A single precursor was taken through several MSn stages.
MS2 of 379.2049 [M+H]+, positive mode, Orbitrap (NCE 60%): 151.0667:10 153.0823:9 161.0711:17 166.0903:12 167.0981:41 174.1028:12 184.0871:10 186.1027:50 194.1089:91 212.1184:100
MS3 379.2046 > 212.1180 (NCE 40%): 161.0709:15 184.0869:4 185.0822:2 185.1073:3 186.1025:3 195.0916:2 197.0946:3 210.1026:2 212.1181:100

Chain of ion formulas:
C21H24FN6+ -(C8H10FN3)-> C13H14N3+
FORMULA	C21H23FN6
SMILES	Cc1nc(C2CC2)nc(N2CCN(c3nc4c(cc3C#N)CCC4)CC2)c1F
